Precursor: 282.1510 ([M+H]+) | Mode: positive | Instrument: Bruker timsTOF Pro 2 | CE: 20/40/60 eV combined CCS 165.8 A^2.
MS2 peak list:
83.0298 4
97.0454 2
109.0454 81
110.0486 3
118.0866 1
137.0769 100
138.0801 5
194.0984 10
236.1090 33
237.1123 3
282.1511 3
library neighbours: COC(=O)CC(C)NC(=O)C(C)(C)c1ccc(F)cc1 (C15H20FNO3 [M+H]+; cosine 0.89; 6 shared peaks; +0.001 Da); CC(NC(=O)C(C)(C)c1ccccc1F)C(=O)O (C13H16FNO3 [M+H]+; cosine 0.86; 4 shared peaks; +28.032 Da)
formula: C15H20FNO3
fragments: 236.1090 C13H15FNO2+, 194.0984 C11H13FNO+, 137.0769 C9H10F+, 109.0454 C7H6F+
diagnostic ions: 109.0454 = fluorobenzyl
smiles: C(C)(C)(C(=O)NCCC(=O)OCC)c1cccc(F)c1
name: ethyl 3-[2-(3-fluorophenyl)-2-methylpropanamido]propanoate
